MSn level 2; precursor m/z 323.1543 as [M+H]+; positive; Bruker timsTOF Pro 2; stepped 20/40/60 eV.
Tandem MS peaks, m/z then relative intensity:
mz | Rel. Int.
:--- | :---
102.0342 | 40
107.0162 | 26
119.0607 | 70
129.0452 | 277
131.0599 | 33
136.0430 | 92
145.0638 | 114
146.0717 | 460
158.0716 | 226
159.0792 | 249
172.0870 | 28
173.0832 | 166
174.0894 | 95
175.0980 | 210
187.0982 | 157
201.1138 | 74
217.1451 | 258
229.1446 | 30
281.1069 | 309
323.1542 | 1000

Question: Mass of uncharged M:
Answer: 322.1463
Question: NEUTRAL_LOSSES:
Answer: C3H6 (propene) to 281.1069
Question: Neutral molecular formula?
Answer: C15H22N4O2S
Question: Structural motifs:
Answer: tertiary amine; aniline nitrogen; benzene ring; pyrimidine
Question: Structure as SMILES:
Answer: CC(C)N(CCS(C)(=O)=O)Cc1nc(N)c2ccccc2n1
